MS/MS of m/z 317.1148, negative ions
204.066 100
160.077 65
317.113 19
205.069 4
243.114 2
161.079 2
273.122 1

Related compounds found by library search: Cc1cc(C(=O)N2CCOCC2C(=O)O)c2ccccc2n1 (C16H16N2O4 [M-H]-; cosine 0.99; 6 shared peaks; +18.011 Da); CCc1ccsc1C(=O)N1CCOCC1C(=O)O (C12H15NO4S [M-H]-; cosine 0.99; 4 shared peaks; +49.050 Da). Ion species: [M-H]-. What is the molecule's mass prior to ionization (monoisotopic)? 318.1216. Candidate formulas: C16H24ClFOS (+0.1 ppm), C16H18N2O5 (+1.6 ppm), C12H19F5N2S (+10.0 ppm); 57 CHNOPSFCl formulas within 10 ppm. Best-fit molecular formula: C16H18N2O5. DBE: 9. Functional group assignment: carboxylic acid, amide, benzene ring, morpholine. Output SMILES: CC(=O)N1CCc2cc(C(=O)N3CCOCC3C(=O)O)ccc21. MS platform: Bruker timsTOF Pro 2. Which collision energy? stepped 20/40/60 eV. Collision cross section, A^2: 186.6.
